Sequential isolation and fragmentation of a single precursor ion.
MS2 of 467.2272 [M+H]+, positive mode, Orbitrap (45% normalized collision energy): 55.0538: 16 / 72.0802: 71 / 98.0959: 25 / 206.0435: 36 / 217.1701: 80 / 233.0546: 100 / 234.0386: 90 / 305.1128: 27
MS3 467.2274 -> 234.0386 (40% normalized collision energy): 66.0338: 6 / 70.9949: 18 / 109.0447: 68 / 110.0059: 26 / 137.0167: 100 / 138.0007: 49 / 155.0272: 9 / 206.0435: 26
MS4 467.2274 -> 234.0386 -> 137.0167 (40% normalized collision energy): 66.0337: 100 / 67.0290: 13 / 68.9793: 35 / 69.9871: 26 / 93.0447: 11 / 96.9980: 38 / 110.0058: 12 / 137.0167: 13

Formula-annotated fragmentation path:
C26H32FN4OS+ -(C14H23N3)-> C12H9FNOS+
Formula: C26H31FN4OS. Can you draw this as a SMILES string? O=C(Cc1csc(Cc2ccc(F)cc2)n1)NCCCCN1CCN(c2ccccc2)CC1.
